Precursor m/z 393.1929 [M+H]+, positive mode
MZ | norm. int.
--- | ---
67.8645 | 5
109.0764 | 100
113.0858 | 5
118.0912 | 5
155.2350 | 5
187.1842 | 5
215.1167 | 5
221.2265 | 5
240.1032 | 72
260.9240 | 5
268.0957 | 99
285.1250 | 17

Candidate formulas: C15H30F2O9 (-0.4 ppm), C22H24N4O3 (+2.0 ppm), C22H27ClF2N2 (+6.5 ppm), C15H29N4O6P (+8.0 ppm), C12H27F3N6O3S (+9.9 ppm); 92 CHNOPSFCl formulas within 10 ppm. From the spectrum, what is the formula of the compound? C22H24N4O3. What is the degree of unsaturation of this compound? 13. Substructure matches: amide; phenol; benzene ring; pyrrolidine; pyrazole. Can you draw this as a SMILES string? CC(NC(=O)C1CCCN1C(=O)c1ccc2ccccc2c1O)c1cnn(C)c1. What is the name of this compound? 1-(1-hydroxynaphthalene-2-carbonyl)-N-[1-(1-methyl-1H-pyrazol-4-yl)ethyl]pyrrolidine-2-carboxamide. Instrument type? Bruker timsTOF Pro 2. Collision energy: 20/40/60 eV combined. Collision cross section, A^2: 249.9.
